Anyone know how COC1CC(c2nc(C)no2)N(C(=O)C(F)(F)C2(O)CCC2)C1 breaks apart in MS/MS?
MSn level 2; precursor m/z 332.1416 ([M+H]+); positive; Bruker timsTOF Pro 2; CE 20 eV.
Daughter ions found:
{"peaks": [[100.0766,147,"C5H10NO+"],[184.1082,83,"C8H14N3O2+"],[187.0686,45],[188.0880,39,"C9H12F2NO+"],[198.0730,33,"C10H10F2NO+"],[204.0832,64,"C9H12F2NO2+"],[210.0913,32],[215.0624,53,"C9H9F2N2O2+"],[216.0837,85,"C10H12F2NO2+"],[228.1027,65,"C11H15FNO3+"],[248.1099,999,"C11H16F2NO3+"],[294.1255,146],[314.1315,991,"C14H18F2N3O3+"],[332.1424,606,"C14H20F2N3O4+"]]}
